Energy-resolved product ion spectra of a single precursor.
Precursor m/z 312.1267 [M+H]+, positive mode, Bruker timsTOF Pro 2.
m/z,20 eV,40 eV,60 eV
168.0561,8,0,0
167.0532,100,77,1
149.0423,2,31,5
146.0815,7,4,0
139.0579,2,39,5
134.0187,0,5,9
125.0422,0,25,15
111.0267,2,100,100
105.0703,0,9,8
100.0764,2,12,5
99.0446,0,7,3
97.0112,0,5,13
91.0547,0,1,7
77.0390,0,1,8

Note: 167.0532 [C9H11OS+] is the top peak at low CE, replaced by 111.0267 [C6H7S+] once the energy is high.
Question: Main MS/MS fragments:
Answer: 167.0532 C9H11OS+; 149.0423 C9H9S+; 139.0579 C8H11S+; 125.0422 C7H9S+; 111.0267 C6H7S+; 100.0764 C5H10NO+; 97.0112 C5H5S+
Question: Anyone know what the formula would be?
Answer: C15H21NO4S
Question: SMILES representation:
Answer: Cc1ccc(CCCC(=O)NC2(C(=O)O)CCOCC2)s1
Question: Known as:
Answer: 4-[4-(5-methylthiophen-2-yl)butanamido]oxane-4-carboxylic acid
